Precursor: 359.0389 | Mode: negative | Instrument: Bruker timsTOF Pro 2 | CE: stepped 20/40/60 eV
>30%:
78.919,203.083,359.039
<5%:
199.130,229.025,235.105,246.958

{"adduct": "[M-H]-", "neutral_mass": "360.0473", "formula": "C17H17BrN2O2", "diagnostic_ions": "78.919 = bromide", "smiles": "c1ccc(NC(=O)c2ccccc2Br)cc1NC(=O)C(C)C"}
